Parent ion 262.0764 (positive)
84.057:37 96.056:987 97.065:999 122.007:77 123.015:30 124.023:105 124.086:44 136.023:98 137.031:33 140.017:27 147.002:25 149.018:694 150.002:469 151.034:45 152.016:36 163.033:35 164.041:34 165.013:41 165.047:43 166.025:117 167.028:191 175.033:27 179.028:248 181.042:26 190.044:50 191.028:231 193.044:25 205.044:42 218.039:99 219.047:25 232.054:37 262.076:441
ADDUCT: [M+H]+
FORMULA: C11H11N5OS
FRAGMENTS: 179.028 C8H7N2OS+; 167.028 C7H7N2OS+; 150.002 C7H4NOS+; 149.018 C7H5N2S+; 96.056 C4H6N3+
NAME: 7-methyl-3-[(1-methyl-1H-1,2,3-triazol-5-yl)methyl]-3H,4H-thieno[3,2-d]pyrimidin-4-one
SMILES: n1cn(Cc2cnnn2C)c(=O)c2scc(C)c12
INSTRUMENT: Bruker timsTOF Pro 2
COLLISION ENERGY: 40 eV
CCS: 160.2
